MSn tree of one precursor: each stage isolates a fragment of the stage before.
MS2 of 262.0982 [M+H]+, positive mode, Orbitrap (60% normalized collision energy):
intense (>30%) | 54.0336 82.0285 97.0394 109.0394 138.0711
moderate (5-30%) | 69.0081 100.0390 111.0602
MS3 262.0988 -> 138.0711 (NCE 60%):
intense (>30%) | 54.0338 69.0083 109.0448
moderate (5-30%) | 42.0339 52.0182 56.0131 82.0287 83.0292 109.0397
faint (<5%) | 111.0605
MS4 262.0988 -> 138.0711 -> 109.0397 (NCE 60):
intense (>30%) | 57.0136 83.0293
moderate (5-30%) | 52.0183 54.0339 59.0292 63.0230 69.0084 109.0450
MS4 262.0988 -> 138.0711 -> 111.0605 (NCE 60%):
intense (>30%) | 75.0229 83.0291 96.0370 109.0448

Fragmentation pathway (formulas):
C13H13FN3O2+ -(C5H4N2O2)-> C8H9FN+ -(CHN)-> C7H8F+
Formula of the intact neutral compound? C13H12FN3O2
Report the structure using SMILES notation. Cc1cc(NC(=O)Cn2cccnc2=O)ccc1F
